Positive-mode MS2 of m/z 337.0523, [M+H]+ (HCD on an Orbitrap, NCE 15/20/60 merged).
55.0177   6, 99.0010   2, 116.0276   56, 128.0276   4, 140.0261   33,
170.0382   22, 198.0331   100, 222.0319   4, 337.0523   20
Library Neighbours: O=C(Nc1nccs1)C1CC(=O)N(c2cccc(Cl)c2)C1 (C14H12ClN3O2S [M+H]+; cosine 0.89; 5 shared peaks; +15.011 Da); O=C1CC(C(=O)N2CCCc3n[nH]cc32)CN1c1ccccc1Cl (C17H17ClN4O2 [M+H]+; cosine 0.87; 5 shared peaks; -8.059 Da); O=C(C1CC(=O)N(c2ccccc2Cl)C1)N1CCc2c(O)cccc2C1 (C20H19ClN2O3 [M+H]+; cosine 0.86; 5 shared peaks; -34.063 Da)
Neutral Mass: 336.0448
Candidate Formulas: C14H13ClN4O2S (+0.7 ppm), C13H13N4O3PS (+1.3 ppm), C12H9FN6O3S (+2.8 ppm), C10H6F2N10S (-4.6 ppm); 60 CHNOPSFCl formulas within 5 ppm
Formula: C14H13ClN4O2S
Smiles: Cc1nnc(NC(=O)C2CC(=O)N(c3ccc(Cl)cc3)C2)s1
